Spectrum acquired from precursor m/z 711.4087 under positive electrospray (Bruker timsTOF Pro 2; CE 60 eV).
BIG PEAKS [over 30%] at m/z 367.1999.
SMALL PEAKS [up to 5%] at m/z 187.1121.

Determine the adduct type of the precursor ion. [2M+Na]+
Identify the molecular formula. C20H28N2O3
What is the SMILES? Cc1c(C(NC(=O)N2CC(C)C(CO)C2)C(C)C)oc2ccccc12
